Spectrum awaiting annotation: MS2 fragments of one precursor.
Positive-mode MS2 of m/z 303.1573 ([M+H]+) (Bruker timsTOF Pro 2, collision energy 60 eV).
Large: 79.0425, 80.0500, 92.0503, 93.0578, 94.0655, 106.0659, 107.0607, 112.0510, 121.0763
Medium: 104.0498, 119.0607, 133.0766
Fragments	121.0763 C7H9N2+; 112.0510 C4H6N3O+; 80.0500 C5H6N+
Formula	C14H18N6O2
Name	4-methyl-1-{2-oxo-2-[2-(pyridin-4-yl)piperazin-1-yl]ethyl}-4,5-dihydro-1H-1,2,4-triazol-5-one
Smiles	Cn1cnn(CC(=O)N2CCNCC2c2ccncc2)c1=O
